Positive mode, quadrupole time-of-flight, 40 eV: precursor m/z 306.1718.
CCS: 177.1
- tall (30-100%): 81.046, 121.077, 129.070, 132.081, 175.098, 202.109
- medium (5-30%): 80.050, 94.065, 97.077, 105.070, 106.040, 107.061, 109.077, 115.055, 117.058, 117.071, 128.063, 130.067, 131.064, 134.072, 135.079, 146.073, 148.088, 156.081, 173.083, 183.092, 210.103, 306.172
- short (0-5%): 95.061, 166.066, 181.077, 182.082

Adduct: [M+H]+
Formula: C18H19N5
Name: 2-[6-(3,5-dimethyl-1H-pyrazol-1-yl)pyrazin-2-yl]-1,2,3,4-tetrahydroisoquinoline
Smiles: Cc1cc(C)n(-c2cncc(N3CCc4ccccc4C3)n2)n1
